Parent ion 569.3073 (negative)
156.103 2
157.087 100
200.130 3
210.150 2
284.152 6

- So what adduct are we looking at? [2M-H]-
- Write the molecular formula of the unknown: C14H23NO5
- Enter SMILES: O1CCN(C(=O)C2C(C)OC(C)C2C)CC1CC(=O)O
- MS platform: Bruker timsTOF Pro 2
- Which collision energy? 60 eV
- Collision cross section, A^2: 231.8
